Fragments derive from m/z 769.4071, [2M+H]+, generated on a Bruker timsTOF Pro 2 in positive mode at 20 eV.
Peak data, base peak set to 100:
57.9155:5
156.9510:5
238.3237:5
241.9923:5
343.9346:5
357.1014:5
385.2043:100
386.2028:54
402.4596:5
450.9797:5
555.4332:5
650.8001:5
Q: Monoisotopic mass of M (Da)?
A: 384.1984
Q: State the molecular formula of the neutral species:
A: C21H28N4OS
Q: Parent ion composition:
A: C42H57N8O2S2+
